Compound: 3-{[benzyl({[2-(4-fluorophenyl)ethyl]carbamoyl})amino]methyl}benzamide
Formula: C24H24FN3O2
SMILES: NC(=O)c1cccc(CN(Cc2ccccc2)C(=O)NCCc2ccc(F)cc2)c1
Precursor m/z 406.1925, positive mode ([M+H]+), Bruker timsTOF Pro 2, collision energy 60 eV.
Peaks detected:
**large (>30%)** 91.0543 [C7H7+]
**medium (5-30%)** 106.0654 [C7H8N+], 119.0495 [C8H7O+], 134.0605 [C8H8NO+]
**small (<5%)** 65.0388, 79.0542 [C6H7+]
CCS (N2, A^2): 190.0
